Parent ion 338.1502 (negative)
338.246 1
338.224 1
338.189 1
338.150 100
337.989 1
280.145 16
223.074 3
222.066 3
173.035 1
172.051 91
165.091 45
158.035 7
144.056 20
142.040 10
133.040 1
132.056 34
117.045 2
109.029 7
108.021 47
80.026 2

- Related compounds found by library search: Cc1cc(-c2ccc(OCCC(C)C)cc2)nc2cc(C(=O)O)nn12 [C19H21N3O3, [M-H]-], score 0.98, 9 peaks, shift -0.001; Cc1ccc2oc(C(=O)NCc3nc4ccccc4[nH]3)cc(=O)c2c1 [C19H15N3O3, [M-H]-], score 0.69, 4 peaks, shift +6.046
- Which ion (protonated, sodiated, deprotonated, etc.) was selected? [M-H]-
- What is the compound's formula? C19H21N3O3
- What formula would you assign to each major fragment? 280.145 C17H18N3O-; 172.051 C9H6N3O-; 165.091 C10H13O2-; 158.035 C8H4N3O-; 144.056 C8H6N3-; 142.040 C8H4N3-; 132.056 C7H6N3-; 109.029 C6H5O2-
- From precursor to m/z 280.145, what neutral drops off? C2H2O2
- Give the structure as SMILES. CCCCOc1cccc(OCC(=O)Nc2nc3ccccc3[nH]2)c1
- MS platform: Orbitrap ID-X
- Energy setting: stepped or merged NCE 20/30/60
